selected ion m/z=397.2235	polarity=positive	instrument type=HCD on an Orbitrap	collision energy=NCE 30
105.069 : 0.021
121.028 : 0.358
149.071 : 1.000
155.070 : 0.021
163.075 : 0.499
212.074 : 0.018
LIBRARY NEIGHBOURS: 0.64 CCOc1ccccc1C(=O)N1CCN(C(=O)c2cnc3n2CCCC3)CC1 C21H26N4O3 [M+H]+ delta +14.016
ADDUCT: [M+H]+
CANDIDATE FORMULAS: C22H28N4O3 (+0.2 ppm), C10H28F4N10S (+1.8 ppm), C19H35ClF2N2S (-3.9 ppm); 32 CHNOPSFCl formulas within 5 ppm
FORMULA: C22H28N4O3
PRECURSOR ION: C22H29N4O3+
FRAGMENTS: 163.075 C10H11O2+, 149.071 C8H9N2O+, 121.028 C7H5O2+
SMILES: CC(C)Oc1ccc(C(=O)N2CCN(C(=O)c3cnn4c3CCCC4)CC2)cc1
